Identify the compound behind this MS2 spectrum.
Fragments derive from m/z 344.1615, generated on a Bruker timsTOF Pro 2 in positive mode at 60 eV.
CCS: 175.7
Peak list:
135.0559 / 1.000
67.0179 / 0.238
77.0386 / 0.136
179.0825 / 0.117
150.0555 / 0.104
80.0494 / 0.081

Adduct [M+H]+ -> M = 344.1615 - 1.0073 = 343.1542 Da
Accurate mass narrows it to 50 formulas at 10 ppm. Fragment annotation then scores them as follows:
C15H22FN3O5 -0.4 ppm, 100%
C11H21N9O2S +1.0 ppm, 100%
C18H21N3O4 +3.0 ppm, 100%
Tie-break: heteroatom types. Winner C18H21N3O4 (+3.0 ppm, RDBE 10); runner-up C15H22FN3O5 needs more element kinds.
The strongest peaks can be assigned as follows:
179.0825 C9H11N2O2+, loss of C9H11NO2
150.0555 C8H8NO2+, loss of C10H14N2O2
135.0559 C7H7N2O+, loss of C11H15NO3
77.0386 C6H5+, loss of C12H17N3O4; phenyl
Proposed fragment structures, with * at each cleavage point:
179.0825 *C(=O)c1n[nH]c2c1CC(C)OC2C
150.0555 *Oc1ccc2c(c1)OCCN2*
Correct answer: COc1ccc2c(c1)OCCN2C(=O)c1n[nH]c2c1CC(C)OC2C with formula C18H21N3O4
